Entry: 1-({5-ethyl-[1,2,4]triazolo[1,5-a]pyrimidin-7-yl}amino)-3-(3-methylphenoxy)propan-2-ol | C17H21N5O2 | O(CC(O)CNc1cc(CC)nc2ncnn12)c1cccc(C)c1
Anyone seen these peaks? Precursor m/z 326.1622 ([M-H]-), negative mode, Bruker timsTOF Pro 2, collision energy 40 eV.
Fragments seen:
{(106.0421,3),(107.0491,100),(120.0568,6),(147.0668,18),(161.0830,16),(162.0779,6),(188.0941,61),(218.1057,4)}
CCS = 187.1
